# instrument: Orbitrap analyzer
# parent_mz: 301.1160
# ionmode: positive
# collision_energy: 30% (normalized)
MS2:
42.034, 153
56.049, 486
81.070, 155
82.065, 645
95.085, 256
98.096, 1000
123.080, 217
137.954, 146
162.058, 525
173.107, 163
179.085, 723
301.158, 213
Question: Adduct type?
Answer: [M+H-H2O]+
Question: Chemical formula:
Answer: C14H17F3N2O3
Question: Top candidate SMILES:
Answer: CC1(O)CCN(C(=O)Nc2ccc(OC(F)(F)F)cc2)CC1
